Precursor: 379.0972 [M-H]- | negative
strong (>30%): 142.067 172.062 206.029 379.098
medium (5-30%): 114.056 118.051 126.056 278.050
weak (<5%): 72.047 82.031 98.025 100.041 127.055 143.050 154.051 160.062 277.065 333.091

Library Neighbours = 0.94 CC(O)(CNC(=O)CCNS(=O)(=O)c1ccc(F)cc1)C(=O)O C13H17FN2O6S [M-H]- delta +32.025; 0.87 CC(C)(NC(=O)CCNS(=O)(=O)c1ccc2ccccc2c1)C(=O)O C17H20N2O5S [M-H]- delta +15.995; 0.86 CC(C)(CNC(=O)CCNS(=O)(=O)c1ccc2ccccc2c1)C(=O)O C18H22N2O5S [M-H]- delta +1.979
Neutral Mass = 380.1042
Candidate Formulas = C17H20N2O6S (+0.7 ppm), C12H23F3N2O4S2 (-1.7 ppm), C11H25ClN2O8S (+6.5 ppm), C9H23Cl2FN8OS (-8.4 ppm); 159 CHNOPSFCl formulas within 10 ppm
Formula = C17H20N2O6S
Fragments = 206.029 C10H8NO2S-, 172.062 C7H10NO4-, 126.056 C6H8NO2-, 118.051 C4H8NO3-, 114.056 C5H8NO2-
Groups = carboxylic acid, amide, alcohol, sulfonamide, benzene ring
Smiles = CC(O)(CNC(=O)CCNS(=O)(=O)c1ccc2ccccc2c1)C(=O)O
Instrument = Bruker timsTOF Pro 2
Collision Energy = stepped 20/40/60 eV
Ccs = 182.8
